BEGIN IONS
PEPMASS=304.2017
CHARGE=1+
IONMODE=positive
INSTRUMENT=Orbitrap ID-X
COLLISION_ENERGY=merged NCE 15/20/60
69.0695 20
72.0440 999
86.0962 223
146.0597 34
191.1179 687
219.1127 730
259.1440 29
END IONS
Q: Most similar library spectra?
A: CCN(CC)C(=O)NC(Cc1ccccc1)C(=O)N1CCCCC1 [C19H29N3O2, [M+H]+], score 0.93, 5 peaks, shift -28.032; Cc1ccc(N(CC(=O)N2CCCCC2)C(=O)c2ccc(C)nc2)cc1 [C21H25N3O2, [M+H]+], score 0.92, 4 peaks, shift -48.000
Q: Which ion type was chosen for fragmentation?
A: [M+H]+
Q: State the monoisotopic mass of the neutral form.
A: 303.1947
Q: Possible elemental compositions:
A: C17H25N3O2 (-0.8 ppm), C10H25N9S (-3.1 ppm), C12H25F4N3O (+3.5 ppm), C10H22FN9O (+4.3 ppm), C14H26FN3O3 (-4.6 ppm); 6 CHNOPSFCl formulas within 5 ppm
Q: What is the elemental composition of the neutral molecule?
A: C17H25N3O2
Q: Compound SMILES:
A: C(=O)(C(Cc1ccccc1)NC(=O)N(C)C)N1CCCCC1
